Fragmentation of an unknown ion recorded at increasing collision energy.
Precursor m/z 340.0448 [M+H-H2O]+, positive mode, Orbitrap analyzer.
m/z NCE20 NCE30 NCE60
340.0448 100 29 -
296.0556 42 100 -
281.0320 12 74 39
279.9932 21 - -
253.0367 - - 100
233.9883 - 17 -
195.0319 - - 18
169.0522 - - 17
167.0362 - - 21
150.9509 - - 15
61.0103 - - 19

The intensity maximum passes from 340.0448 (C17H10NO7+) at low energy to 253.0367 (C14H7NO4+) at high energy.
{"fragments": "296.0556 C16H10NO5+, 281.0320 C15H7NO5+, 253.0367 C14H7NO4+", "formula": "C17H11NO8", "class": "Benzenoids / Phenanthrenes and derivatives", "np_class": "Alkaloids; Tyrosine alkaloids; Aporphine alkaloids", "smiles": "COc1cc(O)cc2c1cc([N+](=O)[O-])c1c(C(=O)O)cc3c(c12)OCO3", "name": "Aristolochic acid d", "main_family": "Aristolochiaceae"}
